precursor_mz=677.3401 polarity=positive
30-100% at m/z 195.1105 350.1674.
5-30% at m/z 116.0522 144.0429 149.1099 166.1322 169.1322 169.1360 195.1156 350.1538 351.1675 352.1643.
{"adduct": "[2M+Na]+", "formula": "C19H22FN3O", "groups": "amide; benzene ring; piperidine; pyrazole; aryl fluoride", "smiles": "c12cc(F)ccc1C(C(=O)N1CCC(c3cc(C)n[nH]3)CC1)CC2", "instrument": "Bruker timsTOF Pro 2", "collision_energy": "60 eV", "ccs": "253.8"}
